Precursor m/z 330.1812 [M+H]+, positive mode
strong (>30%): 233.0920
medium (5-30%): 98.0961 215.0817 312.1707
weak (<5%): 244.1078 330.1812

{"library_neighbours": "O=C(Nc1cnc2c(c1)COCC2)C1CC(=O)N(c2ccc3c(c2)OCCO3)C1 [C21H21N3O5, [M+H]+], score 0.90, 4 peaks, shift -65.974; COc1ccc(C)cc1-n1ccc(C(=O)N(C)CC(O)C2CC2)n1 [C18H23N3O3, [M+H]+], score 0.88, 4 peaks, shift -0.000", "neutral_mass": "329.1739", "formula": "C18H23N3O3", "groups": "amide, alcohol, methoxy, benzene ring, pyrrolidine, imidazole", "smiles": "COc1ccc(C)cc1-n1cnc(C(=O)N2CCCC2(C)CO)c1", "instrument": "Orbitrap ID-X", "collision_energy": "30% (normalized)"}
